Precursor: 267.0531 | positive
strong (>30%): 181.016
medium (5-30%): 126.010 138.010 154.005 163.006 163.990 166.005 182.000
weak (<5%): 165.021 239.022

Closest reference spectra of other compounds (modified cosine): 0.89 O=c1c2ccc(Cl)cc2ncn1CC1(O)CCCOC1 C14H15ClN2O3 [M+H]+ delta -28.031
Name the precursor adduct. [M+H]+
What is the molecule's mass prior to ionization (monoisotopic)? 266.0458
Formulas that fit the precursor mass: C12H11ClN2O3 (0.0 ppm), C11H3FN8 (-2.4 ppm), C7H14ClF3N2OS (-3.5 ppm), C8H12FN2O5P (-3.6 ppm), C8H12F2N4S2 (-5.0 ppm); 22 CHNOPSFCl formulas within 5 ppm
Anyone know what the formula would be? C12H11ClN2O3
Write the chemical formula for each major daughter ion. 181.016 C8H6ClN2O+; 165.021 C8H6ClN2+; 163.990 C8H3ClNO+; 163.006 C8H4ClN2+
Detected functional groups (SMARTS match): ester, benzene ring, pyrimidine, aryl chloride
Structure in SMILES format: CCOC(=O)Cn1cnc2cc(Cl)ccc2c1=O
Which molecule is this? ethyl 2-(7-chloro-4-oxo-3,4-dihydroquinazolin-3-yl)acetate
Instrument: Orbitrap ID-X
Energy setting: 60% (normalized)
